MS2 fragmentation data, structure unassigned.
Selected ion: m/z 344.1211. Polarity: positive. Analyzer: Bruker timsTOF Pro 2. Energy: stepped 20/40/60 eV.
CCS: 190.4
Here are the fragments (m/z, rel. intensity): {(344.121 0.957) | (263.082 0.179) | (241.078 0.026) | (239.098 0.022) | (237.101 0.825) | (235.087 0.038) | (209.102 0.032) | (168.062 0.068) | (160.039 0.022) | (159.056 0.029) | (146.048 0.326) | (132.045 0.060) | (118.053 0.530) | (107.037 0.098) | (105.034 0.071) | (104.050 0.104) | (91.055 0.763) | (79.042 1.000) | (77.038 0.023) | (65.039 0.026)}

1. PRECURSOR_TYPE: [M+H]+
2. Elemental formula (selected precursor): C18H16F2N3O2+
3. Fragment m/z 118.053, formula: C7H6N2+
4. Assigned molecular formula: C18H15F2N3O2
5. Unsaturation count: 12
6. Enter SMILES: O=C(c1cc(-c2ccncc2)on1)N(Cc1ccccc1)CC(F)F
